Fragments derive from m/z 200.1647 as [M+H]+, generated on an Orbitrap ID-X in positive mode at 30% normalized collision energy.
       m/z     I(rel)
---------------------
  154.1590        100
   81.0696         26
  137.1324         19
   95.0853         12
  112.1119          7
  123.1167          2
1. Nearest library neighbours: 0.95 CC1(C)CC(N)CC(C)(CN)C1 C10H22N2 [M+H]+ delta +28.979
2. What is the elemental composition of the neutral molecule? C11H21NO2
3. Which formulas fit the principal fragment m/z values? 154.1590 C10H20N+, 137.1324 C10H17+, 81.0696 C6H9+
4. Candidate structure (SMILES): CC1CCC(C(C)C)C(N)(C(=O)O)C1
